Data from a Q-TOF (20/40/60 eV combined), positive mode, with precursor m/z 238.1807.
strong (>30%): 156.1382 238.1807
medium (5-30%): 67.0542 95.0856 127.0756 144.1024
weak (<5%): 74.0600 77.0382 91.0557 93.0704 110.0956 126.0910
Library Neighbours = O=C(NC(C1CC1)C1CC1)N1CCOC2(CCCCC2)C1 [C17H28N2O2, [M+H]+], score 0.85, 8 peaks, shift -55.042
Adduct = [M+H-H2O]+
Candidate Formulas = C14H25NO3 (+2.1 ppm), C12H22FN5 (-7.6 ppm), C7H22FN7O2 (+8.2 ppm)
Formula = C14H25NO3
Fragments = 156.1382 C9H18NO+, 144.1024 C7H14NO2+, 127.0756 C7H11O2+, 95.0856 C7H11+, 93.0704 C7H9+, 74.0600 C3H8NO+, 67.0542 C5H7+
Rdbe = 3
Smiles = CCC(O)CC(=O)N1CCOC2(CCCCC2)C1
